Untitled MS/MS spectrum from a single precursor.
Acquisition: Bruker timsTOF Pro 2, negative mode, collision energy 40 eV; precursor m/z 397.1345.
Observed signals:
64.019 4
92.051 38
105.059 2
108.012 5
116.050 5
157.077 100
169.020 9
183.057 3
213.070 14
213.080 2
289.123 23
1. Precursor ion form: [M-H]-
2. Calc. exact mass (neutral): 398.1413
3. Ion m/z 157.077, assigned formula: C10H9N2-
4. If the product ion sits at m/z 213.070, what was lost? C11H8N2O
5. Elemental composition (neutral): C20H22N4O3S
6. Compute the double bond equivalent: 12
7. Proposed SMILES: Cc1ccc(NC(=O)c2cnn(-c3ccccc3)c2C)cc1S(=O)(=O)N(C)C
